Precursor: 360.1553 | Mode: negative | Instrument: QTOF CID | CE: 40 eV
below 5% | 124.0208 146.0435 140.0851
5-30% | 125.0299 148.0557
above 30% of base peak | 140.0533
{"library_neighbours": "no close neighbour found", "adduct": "[M-H]-", "neutral_mass": "361.1624", "formula": "C19H24FN3OS", "precursor_ion": "C19H23FN3OS-", "fragments": "140.0533 C7H10NS-; 125.0299 C6H7NS-", "smiles": "CC(NC(=O)N1CCc2cc(F)ccc2C1)c1nc(C(C)(C)C)cs1"}
